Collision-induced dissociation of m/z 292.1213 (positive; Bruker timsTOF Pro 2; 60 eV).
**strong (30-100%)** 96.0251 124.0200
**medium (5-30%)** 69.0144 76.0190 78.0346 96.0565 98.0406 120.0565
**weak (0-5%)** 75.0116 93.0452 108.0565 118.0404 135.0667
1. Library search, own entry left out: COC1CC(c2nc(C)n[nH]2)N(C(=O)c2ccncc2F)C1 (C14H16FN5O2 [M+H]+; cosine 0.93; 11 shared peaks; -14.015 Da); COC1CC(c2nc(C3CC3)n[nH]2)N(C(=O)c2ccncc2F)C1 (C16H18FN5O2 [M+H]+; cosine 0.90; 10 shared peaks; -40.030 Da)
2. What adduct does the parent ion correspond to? [M+H]+
3. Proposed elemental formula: C13H14FN5O2
4. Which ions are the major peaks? 135.0667 C6H7N4+, 124.0200 C6H3FNO+, 98.0406 C5H5FN+, 96.0251 C5H3FN+, 93.0452 C5H5N2+
5. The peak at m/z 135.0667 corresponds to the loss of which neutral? C7H8FNO2
6. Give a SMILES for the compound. COC1CC(c2ncn[nH]2)N(C(=O)c2ccncc2F)C1
